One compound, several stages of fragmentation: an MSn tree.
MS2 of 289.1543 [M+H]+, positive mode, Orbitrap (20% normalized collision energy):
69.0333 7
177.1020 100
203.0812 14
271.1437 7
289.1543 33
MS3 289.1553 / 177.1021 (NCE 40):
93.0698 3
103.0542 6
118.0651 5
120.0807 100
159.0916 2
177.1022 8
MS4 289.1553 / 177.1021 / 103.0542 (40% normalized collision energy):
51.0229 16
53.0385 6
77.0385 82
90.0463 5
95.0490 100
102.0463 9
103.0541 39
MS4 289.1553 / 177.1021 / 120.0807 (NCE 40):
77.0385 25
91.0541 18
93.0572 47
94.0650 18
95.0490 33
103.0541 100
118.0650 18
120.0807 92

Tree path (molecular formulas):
C16H21N2O3+, minus C6H8O2 gives C10H13N2O+, minus C2H6N2O gives C8H7+
C16H21N2O3+, minus C6H8O2 gives C10H13N2O+, minus C2H3NO gives C8H10N+
MolecularFormula: C16H20N2O3
Connectivity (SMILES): C1Cc2ccc(NC(=O)C3CCOC3C)cc2C(=O)N1C
